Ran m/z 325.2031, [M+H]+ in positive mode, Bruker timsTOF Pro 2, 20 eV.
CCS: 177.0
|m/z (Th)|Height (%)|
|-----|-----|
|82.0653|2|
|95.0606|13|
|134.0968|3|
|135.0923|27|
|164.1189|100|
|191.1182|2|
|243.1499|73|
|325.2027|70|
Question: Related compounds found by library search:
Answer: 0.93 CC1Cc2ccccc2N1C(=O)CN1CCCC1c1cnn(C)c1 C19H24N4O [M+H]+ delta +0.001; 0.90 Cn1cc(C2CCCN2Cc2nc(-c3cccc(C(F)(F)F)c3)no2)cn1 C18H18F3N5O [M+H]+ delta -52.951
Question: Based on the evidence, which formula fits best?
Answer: C19H24N4O
Question: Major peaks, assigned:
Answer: 243.1499 C15H19N2O+; 164.1189 C9H14N3+; 135.0923 C8H11N2+; 95.0606 C5H7N2+
Question: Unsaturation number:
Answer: 10
Question: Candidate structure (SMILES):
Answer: Cn1cc(C2CCCN2CC(=O)N2CCCc3ccccc32)cn1
